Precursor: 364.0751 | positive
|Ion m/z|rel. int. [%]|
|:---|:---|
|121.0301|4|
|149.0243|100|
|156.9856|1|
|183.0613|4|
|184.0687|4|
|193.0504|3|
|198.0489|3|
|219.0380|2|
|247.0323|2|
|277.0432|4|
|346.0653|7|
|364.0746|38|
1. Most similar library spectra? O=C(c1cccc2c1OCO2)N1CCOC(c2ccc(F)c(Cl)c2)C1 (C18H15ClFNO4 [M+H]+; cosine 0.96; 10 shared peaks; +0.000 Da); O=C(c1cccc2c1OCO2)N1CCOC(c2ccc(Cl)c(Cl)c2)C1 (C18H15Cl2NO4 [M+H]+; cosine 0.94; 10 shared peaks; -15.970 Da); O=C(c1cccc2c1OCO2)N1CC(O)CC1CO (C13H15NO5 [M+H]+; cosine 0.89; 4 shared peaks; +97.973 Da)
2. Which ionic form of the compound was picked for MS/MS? [M+H]+
3. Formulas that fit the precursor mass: C18H15ClFNO4 (+1.3 ppm), C13H18ClF4NO2S (-1.3 ppm), C20H6FN7 (+2.6 ppm), C13H15ClF5NO3 (+4.9 ppm), C15H12F2N5O2P (-5.1 ppm); 126 CHNOPSFCl formulas within 10 ppm
4. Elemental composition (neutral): C18H15ClFNO4
5. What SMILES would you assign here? O=C(c1cccc2c1OCO2)N1CCOC(c2ccc(F)cc2Cl)C1
6. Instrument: Bruker timsTOF Pro 2
7. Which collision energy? 20/40/60 eV combined
8. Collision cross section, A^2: 177.0
